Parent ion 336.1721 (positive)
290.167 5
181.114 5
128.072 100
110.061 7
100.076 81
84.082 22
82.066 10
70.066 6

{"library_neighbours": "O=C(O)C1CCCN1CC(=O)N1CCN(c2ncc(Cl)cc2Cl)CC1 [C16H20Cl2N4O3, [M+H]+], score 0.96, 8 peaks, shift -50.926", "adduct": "[M+H]+", "neutral_mass": "335.1645", "formula": "C17H22FN3O3", "diagnostic_ions": "70.066 = pyrrolinium (proline/pyrrolidine immonium)", "smiles": "O=C(O)C1CCCN1CC(=O)N1CCN(c2ccc(F)cc2)CC1", "instrument": "Bruker timsTOF Pro 2", "collision_energy": "40 eV", "ccs": "185.6"}
